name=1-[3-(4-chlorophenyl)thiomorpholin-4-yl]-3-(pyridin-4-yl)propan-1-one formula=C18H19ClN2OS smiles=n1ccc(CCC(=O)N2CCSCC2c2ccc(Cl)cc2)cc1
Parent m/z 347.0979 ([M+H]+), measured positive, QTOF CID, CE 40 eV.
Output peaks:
over 30%: 106.0656 [C7H8N+]. 5 to 30%: 134.0604 [C8H8NO+], 138.0377 [C7H8NS+], 168.9878 [C8H6ClS+]. up to 5%: 134.0189 [C8H6S+], 177.1026 [C10H13N2O+], 209.0750 [C10H13N2OS+], 347.0984 [C18H20ClN2OS+].
